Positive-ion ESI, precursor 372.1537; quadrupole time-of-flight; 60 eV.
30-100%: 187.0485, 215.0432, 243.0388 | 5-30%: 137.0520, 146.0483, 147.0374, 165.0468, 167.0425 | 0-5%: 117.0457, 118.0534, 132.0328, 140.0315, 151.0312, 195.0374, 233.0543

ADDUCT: [M+H]+
NEUTRAL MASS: 371.1457
PRECURSOR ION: C17H21F3N3O3+
FRAGMENTS: 243.0388 C10H6F3N2O2+, 215.0432 C9H6F3N2O+, 187.0485 C8H6F3N2+
FORMULA: C17H20F3N3O3
RDBE: 8
GROUPS: amide, benzene ring, imidazole, trifluoromethyl
SMILES: CCN(CC1CCOC1)C(=O)c1ccc2c(c1)[nH]c(=O)n2CC(F)(F)F
NAME: N-ethyl-2-oxo-N-[(oxolan-3-yl)methyl]-1-(2,2,2-trifluoroethyl)-2,3-dihydro-1H-1,3-benzodiazole-5-carboxamide
